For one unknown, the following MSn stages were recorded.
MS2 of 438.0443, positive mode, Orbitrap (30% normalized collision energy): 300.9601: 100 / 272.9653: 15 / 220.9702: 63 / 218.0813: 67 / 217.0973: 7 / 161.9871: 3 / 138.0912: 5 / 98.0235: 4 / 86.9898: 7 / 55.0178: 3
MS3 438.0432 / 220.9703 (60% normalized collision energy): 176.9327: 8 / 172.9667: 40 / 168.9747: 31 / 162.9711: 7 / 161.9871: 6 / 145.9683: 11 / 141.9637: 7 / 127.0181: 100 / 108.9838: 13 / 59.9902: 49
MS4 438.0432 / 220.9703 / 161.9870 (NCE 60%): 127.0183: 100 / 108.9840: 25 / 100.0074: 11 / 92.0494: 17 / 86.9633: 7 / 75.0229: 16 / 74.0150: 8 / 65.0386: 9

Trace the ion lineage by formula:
C19H18Cl2N3O3S+, minus C12H11NO3 gives C7H7Cl2N2S+, minus CHNS gives C6H6Cl2N+
Adduct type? [M+H]+. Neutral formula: C19H17Cl2N3O3S. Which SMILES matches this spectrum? C(=O)(Nc1ccc(OCC)cc1)C1CC(=O)N=C(Nc2ccc(Cl)c(Cl)c2)S1.
